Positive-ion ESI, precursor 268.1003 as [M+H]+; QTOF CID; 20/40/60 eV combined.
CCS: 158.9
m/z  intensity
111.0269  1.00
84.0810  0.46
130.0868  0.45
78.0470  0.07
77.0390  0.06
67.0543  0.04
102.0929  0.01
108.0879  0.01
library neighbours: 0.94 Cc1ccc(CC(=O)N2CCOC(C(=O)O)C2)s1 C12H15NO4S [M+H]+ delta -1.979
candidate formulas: C13H17NO3S (+0.4 ppm), C13H15ClFN3 (-3.1 ppm), C10H19Cl2N3O (+9.4 ppm); 19 CHNOPSFCl formulas within 10 ppm
formula: C13H17NO3S
precursor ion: C13H18NO3S+
fragments: 130.0868 C6H12NO2+, 111.0269 C6H7S+, 84.0810 C5H10N+, 67.0543 C5H7+
groups: carboxylic acid; amide; thiophene
smiles: Cc1ccc(CC(=O)N(C2CC2)C(C)C(=O)O)s1
